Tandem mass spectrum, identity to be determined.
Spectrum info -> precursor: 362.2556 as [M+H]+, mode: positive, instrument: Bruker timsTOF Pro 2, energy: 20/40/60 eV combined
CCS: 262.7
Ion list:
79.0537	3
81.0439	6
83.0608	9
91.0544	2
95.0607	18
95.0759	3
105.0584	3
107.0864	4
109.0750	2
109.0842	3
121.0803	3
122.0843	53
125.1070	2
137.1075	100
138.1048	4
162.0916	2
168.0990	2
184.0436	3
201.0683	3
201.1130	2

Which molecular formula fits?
C19H31N5O2
Translate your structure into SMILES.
CC(C)(C)c1n[nH]cc1CNC(c1nc(C(C)C)no1)C1CCOCC1
